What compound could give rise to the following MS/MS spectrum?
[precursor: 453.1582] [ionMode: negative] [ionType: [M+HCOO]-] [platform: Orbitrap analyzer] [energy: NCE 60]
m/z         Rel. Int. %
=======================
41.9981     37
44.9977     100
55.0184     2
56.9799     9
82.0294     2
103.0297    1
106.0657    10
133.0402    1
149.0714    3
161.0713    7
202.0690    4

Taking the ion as [M+HCOO]-, the neutral mass is 453.1582 - 44.9982 = 408.1600 Da.
Neutral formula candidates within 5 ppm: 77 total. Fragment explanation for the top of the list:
C15H29N4O5PS +0.9 ppm, 100%
C20H23F3N4S +1.1 ppm, 100%
C18H20N10S +1.7 ppm, 100%
C22H24N4O2S -4.9 ppm, 100%
Candidates C22H24N4O2S and C18H20N10S share identical fragment coverage; final call C22H24N4O2S (-4.9 ppm, RDBE 13).
The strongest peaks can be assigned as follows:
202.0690 C12H12NS-, loss of C11H13N3O4
161.0713 C9H9N2O-, loss of C14H16N2O3S
149.0714 C8H9N2O-, loss of C15H16N2O3S
41.9981 CNO-, loss of C22H25N3O3S; cyanate
Taken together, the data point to c1ccc(CNC(=O)CCNC(=O)c2csc(-c3ccc(C(C)C)cc3)n2)cn1 (C22H24N4O2S).
